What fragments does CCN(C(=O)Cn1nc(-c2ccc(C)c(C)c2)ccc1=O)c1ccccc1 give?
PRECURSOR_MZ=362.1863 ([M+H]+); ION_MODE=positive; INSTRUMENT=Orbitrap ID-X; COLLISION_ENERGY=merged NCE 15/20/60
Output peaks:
strong (>30%): 241.097 213.103
medium (5-30%): 185.108 198.079 158.097
weak (<5%): 156.081 170.084 362.186 142.078 186.092 174.092 197.072 134.097
